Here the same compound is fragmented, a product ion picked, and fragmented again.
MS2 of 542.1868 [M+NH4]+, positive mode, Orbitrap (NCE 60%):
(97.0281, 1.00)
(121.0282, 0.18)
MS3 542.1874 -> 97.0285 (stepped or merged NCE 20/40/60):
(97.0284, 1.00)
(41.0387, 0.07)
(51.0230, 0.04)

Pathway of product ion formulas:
C24H32NO13+ -(C19H27NO11)-> C5H5O2+
{"formula": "C24H28O13", "np_class": "Terpenoids; Meroterpenoids", "smiles": "O=C(OCC1(O)COC(OC2C(Oc3ccc(O)cc3)OC(CO)C(O)C2O)C1O)c1ccc(O)cc1"}
